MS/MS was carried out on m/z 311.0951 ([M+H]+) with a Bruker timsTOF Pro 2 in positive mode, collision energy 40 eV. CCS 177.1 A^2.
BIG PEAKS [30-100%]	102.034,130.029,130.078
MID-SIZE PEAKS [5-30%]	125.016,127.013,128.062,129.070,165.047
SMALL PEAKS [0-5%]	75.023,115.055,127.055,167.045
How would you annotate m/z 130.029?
C8H4NO+
Diagnostic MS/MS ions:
125.016 = chlorobenzyl
Composition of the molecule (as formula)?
C18H15ClN2O
Predicted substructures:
amide, nitrile, benzene ring, pyrrolidine, aryl chloride
SMILES:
N#Cc1ccc(C(=O)N2CCCC2c2ccc(Cl)cc2)cc1
